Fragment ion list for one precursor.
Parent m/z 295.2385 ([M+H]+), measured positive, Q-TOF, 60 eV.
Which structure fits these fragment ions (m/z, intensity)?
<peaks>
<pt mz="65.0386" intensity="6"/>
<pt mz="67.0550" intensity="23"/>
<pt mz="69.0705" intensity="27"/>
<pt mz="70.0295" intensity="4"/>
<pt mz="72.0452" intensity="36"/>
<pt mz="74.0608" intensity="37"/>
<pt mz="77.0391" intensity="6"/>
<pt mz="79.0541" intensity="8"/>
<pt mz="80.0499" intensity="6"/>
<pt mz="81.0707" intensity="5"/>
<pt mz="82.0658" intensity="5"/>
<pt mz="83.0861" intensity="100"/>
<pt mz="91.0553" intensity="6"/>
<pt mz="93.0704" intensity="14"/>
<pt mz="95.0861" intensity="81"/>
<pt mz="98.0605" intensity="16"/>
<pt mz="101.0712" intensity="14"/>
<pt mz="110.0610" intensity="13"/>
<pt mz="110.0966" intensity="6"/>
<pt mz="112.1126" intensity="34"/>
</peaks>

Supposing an [M+H]+ ion, M works out to 295.2385 - 1.0073 = 294.2312 Da.
For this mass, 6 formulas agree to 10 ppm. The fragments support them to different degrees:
C10H30N8S -0.6 ppm, 36%
C17H30N2O2 +1.7 ppm, 100%
C10H27FN8O +6.9 ppm, 57%
The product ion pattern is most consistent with C17H30N2O2 (mass error +1.7 ppm, RDBE 4).
Sub-formulas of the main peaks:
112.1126 C7H14N+, loss of C10H17NO2
95.0861 C7H11+, loss of C10H20N2O2
83.0861 C6H11+, loss of C11H20N2O2
74.0608 C3H8NO+, loss of C14H23NO
72.0452 C3H6NO+, loss of C14H25NO
Identified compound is 1-cyclohexyl-N-(2,2-dimethyloxan-4-yl)azetidine-3-carboxamide; C17H30N2O2; CC1(C)CC(NC(=O)C2CN(C3CCCCC3)C2)CCO1
